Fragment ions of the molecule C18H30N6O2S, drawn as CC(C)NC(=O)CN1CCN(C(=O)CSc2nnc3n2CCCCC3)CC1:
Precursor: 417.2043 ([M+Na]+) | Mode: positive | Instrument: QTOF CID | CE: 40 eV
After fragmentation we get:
<417.205, 1.00> <C18H30N6NaO2S+>
<280.110, 0.96> <C11H19N3NaO2S+>
<232.051, 0.49> <C9H11N3NaOS+>
<208.142, 0.14> <C9H19N3NaO+>
<151.084, 0.05> <C6H12N2NaO+>
<282.109, 0.04>
<160.083, 0.03>
<192.058, 0.02> <C9H10N3S+>
